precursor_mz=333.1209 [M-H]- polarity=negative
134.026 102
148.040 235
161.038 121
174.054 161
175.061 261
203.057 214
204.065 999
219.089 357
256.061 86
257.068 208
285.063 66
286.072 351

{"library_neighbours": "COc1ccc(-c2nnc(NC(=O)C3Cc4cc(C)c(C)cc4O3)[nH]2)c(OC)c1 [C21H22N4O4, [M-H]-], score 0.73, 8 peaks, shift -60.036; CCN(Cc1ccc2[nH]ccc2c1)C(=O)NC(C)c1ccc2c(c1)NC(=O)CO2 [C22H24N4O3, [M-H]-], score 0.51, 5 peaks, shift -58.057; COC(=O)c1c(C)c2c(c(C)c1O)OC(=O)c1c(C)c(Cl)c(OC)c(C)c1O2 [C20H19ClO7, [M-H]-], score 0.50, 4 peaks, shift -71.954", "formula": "C15H18N4O5", "fragments": "285.063 C13H9N4O4-; 257.068 C12H9N4O3-; 219.089 C10H11N4O2-; 203.057 C9H7N4O2-", "groups": "ester, amide, methoxy, benzene ring", "name": "methyl 3-{[5-(2,4-dimethoxyphenyl)-4H-1,2,4-triazol-3-yl]carbamoyl}propanoate", "smiles": "n1nc(-c2ccc(OC)cc2OC)[nH]c1NC(=O)CCC(=O)OC", "instrument": "Bruker timsTOF Pro 2", "collision_energy": "40 eV", "ccs": "183.1"}
